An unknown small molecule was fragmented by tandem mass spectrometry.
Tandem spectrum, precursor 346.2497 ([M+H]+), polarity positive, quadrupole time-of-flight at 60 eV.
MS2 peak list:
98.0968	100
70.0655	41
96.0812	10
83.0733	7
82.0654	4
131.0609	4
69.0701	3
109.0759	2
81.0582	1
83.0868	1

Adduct [M+H]+ -> M = 346.2497 - 1.0073 = 345.2424 Da
Formula: C20H31N3O2, +2.3 ppm, RDBE 7 (one of 14 candidates at 10 ppm).
So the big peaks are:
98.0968 C6H12N+, loss of C14H20N2O2
96.0812 C6H10N+, loss of C14H22N2O2
83.0733 C5H9N+, loss of C15H23N2O2
82.0654 C5H8N+, loss of C15H24N2O2
70.0655 C4H8N+, loss of C16H24N2O2
Parts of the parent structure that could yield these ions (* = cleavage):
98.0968 *C1CCN(C)CC1
96.0812 *C1CCN(C)CC1
83.0733 *C1CCN(*)CC1
82.0654 *C1CCN(*)CC1
Solution: 2-(cyclohexyloxy)-N-{2-[(1-methylpiperidin-4-yl)amino]phenyl}acetamide (C20H31N3O2), SMILES CN1CCC(Nc2ccccc2NC(=O)COC2CCCCC2)CC1.
